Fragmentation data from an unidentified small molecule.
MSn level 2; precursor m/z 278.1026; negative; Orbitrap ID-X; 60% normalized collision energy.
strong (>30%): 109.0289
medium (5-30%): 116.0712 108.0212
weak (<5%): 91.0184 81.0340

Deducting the [M-H]- adduct from the precursor gives 278.1026 + 1.0073 = 279.1099 Da.
Within 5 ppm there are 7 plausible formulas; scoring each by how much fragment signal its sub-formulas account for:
C9H18ClN5O3 +0.2 ppm, 99%
C8H18N5O4P +0.8 ppm, 100%
C9H17F4NO4 +1.8 ppm, 10%
C12H19F2NO2S -2.1 ppm, 100%
C14H17NO5 -2.9 ppm, 100%
Candidate C14H17NO5 preferred (-2.9 ppm, RDBE 7); candidates such as C8H18N5O4P achieve the same coverage only with more heteroatom kinds.
Given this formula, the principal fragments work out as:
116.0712 C5H10NO2-, loss of C9H6O3
109.0289 C6H5O2-, loss of C8H11NO3
108.0212 C6H4O2-, loss of C8H12NO3
Everything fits CCCN(CC(=O)O)C(=O)C1COc2ccccc2O1, a C14H17NO5 molecule.
